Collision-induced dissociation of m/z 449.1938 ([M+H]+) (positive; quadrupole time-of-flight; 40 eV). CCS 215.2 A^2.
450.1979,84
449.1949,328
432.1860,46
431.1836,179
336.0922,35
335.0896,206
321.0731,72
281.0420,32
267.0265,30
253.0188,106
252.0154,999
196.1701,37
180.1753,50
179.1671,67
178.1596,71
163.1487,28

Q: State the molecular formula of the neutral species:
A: C23H32N2O3S2
Q: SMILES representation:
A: CC1CCC(O)C(C2CCCCN2Cc2csc(-c3ccc(S(C)(=O)=O)cc3)n2)C1
